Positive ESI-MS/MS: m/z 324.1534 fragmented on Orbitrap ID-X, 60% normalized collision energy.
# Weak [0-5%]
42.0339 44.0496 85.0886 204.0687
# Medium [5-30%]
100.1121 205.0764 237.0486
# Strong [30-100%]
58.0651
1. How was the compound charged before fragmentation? [M+H]+
2. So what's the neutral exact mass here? 323.1456
3. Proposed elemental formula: C19H21N3S
4. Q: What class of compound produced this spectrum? Organoheterocyclic compounds > Benzothiazines > Phenothiazines
5. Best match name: Cyamemazine
6. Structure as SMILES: CC(CN(C)C)CN1c2ccccc2Sc2ccc(C#N)cc21
